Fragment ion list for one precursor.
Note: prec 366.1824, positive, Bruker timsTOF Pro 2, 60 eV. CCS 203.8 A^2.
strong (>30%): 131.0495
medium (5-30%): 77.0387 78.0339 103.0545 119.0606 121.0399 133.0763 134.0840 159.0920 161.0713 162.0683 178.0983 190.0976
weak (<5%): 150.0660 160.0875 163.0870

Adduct [M+H]+ -> M = 366.1824 - 1.0073 = 365.1751 Da
Q: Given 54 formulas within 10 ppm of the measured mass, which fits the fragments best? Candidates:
C18H24FN3O4 +0.1 ppm, 98%
C14H23N9OS +1.4 ppm, 98%
C21H23N3O3 +3.2 ppm, 98%
C16H24ClN7O +5.6 ppm, 98%
C18H27N3O3S -6.0 ppm, 98%
Rather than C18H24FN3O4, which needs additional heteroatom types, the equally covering C21H23N3O3 is selected (+3.2 ppm, RDBE 12).
My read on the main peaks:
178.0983 C9H12N3O+, loss of C12H12O2
161.0713 C9H9N2O+, loss of C12H15NO2
134.0840 C8H10N2+, loss of C13H14NO3
133.0763 C8H9N2+, loss of C13H15NO3
131.0495 C9H7O+, loss of C12H17N3O2
121.0399 C6H5N2O+, loss of C15H19NO2
119.0606 C7H7N2+, loss of C14H17NO3
103.0545 C8H7+, loss of C13H17N3O3
77.0387 C6H5+, loss of C15H19N3O3; phenyl
Cleaved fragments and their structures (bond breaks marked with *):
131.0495 *Cc1cc2ccccc2o1
121.0399 *NC(=O)c1ccc(*)nc1
Pretty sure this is CC1CN(c2ccc(C(=O)NCc3cc4ccccc4o3)cn2)CC(C)O1 - formula checks out as C21H23N3O3.
